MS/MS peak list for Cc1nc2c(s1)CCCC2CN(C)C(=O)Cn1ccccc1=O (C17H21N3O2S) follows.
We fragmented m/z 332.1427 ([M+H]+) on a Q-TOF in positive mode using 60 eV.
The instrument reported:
big peaks: 80.0497 108.0446. mid-size peaks: 78.0340 91.0544 125.0422 126.0387 136.0396 154.0686 166.0689. small peaks: 81.0697 97.0107.
CCS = 170.1
